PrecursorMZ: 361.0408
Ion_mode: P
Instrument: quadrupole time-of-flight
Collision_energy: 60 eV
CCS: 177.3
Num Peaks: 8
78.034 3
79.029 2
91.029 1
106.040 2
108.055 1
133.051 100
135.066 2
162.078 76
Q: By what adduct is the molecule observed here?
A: [M+H]+
Q: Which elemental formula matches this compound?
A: C14H13BrN6O
Q: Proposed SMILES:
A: Cn1ncc2c(NCC(=O)Nc3ccccc3Br)ncnc21
Q: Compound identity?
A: N-(2-bromophenyl)-2-({1-methyl-1H-pyrazolo[3,4-d]pyrimidin-4-yl}amino)acetamide
